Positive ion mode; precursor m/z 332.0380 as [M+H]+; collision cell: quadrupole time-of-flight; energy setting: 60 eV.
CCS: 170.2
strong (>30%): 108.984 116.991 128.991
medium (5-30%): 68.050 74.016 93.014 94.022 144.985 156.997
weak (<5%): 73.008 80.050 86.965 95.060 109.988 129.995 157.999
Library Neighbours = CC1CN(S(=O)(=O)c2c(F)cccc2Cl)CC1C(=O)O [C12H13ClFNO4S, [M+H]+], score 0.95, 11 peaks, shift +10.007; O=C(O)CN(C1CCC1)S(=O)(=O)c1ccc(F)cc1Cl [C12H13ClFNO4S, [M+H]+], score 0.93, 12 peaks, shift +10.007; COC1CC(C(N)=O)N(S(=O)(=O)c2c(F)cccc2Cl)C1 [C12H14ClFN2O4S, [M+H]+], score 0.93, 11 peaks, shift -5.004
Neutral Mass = 331.0306
Candidate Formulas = C11H11ClFN5O2S (+0.4 ppm), C9H5ClF3N9 (-0.4 ppm), C19H6FNO4 (+8.0 ppm), C8H14F5NO3S2 (-8.5 ppm); 93 CHNOPSFCl formulas within 10 ppm
Formula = C11H11ClFN5O2S
Smiles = O=S(=O)(c1ccc(Cl)cc1F)N1CCC(c2nn[nH]n2)C1
Name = 5-[1-(4-chloro-2-fluorobenzenesulfonyl)pyrrolidin-3-yl]-2H-1,2,3,4-tetrazole
